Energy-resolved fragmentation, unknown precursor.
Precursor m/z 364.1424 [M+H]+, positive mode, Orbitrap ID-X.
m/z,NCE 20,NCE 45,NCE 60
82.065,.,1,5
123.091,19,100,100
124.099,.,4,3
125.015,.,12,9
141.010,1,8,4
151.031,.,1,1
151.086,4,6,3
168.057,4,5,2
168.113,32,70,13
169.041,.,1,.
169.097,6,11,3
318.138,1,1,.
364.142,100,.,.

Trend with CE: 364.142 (C18H23ClN3O3+) dominant early, 123.091 (C7H11N2+) dominant late.
fragments	168.113 C8H14N3O+; 125.015 C7H6Cl+; 123.091 C7H11N2+
formula	C18H22ClN3O3
smiles	CCC(NC(=O)Cc1c(C)nn(C)c1C)(C(=O)O)c1ccc(Cl)cc1
